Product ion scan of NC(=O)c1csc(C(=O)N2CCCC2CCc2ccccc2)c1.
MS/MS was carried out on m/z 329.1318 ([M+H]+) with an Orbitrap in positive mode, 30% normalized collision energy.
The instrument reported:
**S [> 30 %]** 153.9956
**M [5–30 %]** 91.0541, 117.0698, 171.0224, 329.1321
**W [≤ 5 %]** 183.0225
